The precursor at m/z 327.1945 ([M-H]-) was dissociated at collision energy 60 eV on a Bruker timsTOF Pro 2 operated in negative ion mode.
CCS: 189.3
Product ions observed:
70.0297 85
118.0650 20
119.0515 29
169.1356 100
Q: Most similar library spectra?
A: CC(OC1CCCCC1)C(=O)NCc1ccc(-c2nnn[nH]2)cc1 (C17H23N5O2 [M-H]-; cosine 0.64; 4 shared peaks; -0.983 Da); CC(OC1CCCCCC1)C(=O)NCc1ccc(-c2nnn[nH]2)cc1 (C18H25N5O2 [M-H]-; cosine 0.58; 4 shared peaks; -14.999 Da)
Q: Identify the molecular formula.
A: C17H24N6O
Q: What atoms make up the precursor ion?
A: C17H23N6O-
Q: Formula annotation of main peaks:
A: 169.1356 C9H17N2O-, 119.0515 C8H7O-, 70.0297 C3H4NO-
Q: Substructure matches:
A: amide, tertiary amine, benzene ring
Q: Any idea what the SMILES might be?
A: CC(C(=O)NCc1ccc(-c2nnn[nH]2)cc1)N1CCCCCC1
